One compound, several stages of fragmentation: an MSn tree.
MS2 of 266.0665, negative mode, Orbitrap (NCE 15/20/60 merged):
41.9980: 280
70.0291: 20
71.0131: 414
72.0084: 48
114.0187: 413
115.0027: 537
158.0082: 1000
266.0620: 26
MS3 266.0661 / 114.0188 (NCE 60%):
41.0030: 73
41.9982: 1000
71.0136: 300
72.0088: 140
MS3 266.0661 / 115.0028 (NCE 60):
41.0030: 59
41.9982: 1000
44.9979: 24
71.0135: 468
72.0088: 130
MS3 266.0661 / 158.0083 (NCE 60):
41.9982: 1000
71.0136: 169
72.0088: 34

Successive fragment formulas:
C12H12NO6-, minus C8H8O3 gives C4H4NO3-
C12H12NO6-, minus C8H9NO2 gives C4H3O4-
C12H12NO6-, minus C7H8O gives C5H4NO5-
What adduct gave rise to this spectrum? [M-H]-
Which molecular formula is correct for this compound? C12H13NO6
Suggested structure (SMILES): O=C(O)CC(NC(=O)OCc1ccccc1)C(=O)O
